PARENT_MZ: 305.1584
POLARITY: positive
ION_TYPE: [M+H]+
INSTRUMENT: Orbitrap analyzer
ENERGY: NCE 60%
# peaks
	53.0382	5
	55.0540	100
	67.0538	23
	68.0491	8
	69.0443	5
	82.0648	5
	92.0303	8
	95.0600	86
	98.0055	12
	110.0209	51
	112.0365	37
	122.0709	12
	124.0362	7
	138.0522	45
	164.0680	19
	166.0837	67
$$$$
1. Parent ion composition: C13H20F3N4O+
2. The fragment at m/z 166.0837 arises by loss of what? C6H9N3O
3. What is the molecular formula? C13H19F3N4O
4. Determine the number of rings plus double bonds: 5
5. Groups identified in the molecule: amide; tertiary amine; piperidine; pyrazole; trifluoromethyl
6. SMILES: CC(C(=O)NC1CCN(CC(F)(F)F)CC1)n1cccn1
